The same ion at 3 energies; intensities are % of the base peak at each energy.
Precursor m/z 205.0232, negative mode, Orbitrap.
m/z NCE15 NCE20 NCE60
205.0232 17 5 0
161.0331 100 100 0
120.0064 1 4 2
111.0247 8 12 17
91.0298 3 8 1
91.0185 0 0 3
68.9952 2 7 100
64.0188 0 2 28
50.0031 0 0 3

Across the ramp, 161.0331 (C6H4F3N2-) is the base peak at the low end and 68.9952 (CF3-) at the high end.
{"adduct": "[M-H]-", "fragments": "161.0331 C6H4F3N2-; 68.9952 CF3-", "formula": "C7H5F3N2O2", "smiles": "Cc1cc(C(=O)O)nc(C(F)(F)F)n1"}
